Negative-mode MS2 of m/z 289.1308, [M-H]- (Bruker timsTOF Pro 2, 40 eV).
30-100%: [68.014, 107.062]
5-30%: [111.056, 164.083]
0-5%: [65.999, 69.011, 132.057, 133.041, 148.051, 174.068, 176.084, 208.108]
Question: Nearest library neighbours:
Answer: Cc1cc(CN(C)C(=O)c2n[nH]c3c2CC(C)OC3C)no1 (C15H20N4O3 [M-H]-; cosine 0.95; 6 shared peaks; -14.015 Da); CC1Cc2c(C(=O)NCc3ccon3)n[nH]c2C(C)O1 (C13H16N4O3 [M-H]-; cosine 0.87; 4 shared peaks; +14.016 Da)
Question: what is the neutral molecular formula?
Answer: C14H18N4O3
Question: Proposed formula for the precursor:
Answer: C14H17N4O3-
Question: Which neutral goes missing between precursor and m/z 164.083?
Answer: C6H7NO2
Question: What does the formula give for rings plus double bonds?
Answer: 8
Question: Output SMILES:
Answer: o1ccc(CN(C)C(=O)c2n[nH]c3c2CC(C)OC3C)n1
Question: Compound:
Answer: rac-(5R,7S)-N,5,7-trimethyl-N-[(1,2-oxazol-3-yl)methyl]-1H,4H,5H,7H-pyrano[3,4-c]pyrazole-3-carboxamide
